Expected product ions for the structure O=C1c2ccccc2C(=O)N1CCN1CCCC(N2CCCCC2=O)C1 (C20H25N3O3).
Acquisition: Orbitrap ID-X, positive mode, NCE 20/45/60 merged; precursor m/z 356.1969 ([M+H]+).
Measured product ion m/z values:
mz = { 129.0333, 130.0287, 147.0439, 174.0550, 203.0816, 257.1285, 356.1965 };
int = { 7, 5, 43, 100, 4, 34, 39 };
annotation = ["C9H5O+", "C8H4NO+", "", "C10H8NO2+", "C11H11N2O2+", "C15H17N2O2+", "C20H26N3O3+"]
